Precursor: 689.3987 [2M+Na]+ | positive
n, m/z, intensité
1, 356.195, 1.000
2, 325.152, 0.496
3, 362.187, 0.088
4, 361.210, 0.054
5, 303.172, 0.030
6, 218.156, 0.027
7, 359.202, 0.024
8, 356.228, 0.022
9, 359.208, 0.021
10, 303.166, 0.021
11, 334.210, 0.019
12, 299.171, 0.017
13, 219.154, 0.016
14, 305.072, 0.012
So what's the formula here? C18H27N3O3
Identify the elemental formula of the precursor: C36H54N6NaO6+
What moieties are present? amide; imide; tertiary amine; urea; benzene ring; piperidine
Can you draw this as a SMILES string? CNC(=O)NC(=O)CCN1CCC(Oc2cc(C)ccc2C)CC1
MS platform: Bruker timsTOF Pro 2
Energy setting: 40 eV
CCS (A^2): 268.7
